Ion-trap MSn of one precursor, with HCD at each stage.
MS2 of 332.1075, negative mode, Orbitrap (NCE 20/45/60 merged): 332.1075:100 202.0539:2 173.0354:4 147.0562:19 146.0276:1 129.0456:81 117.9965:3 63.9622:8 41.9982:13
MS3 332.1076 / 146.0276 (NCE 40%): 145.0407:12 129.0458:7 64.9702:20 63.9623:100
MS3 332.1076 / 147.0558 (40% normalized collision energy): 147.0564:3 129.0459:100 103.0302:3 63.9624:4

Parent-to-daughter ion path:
C16H18N3O3S-, minus C11H10N2O gives C5H8NO2S-
adduct: [M-H]-
formula: C16H19N3O3S
smiles: CC1(C)CC(NC(=O)c2ccnc3ccncc23)CCS1(=O)=O
